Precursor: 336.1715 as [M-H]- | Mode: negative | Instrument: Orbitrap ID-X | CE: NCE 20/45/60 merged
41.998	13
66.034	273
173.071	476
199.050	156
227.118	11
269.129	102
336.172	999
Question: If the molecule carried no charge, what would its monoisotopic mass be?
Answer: 337.1790
Question: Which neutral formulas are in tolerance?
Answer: C12H24F5N3O2 (-0.3 ppm), C20H23N3O2 (-0.7 ppm), C12H27N5O4S (+1.2 ppm), C12H25ClFN7O (-1.6 ppm), C15H23F4N3O (+3.1 ppm); 14 CHNOPSFCl formulas within 5 ppm
Question: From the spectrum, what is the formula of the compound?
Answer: C20H23N3O2
Question: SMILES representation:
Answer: Cc1cc(=O)[nH]c2cc(NC(=O)C(CC(C)C)n3cccc3)ccc12
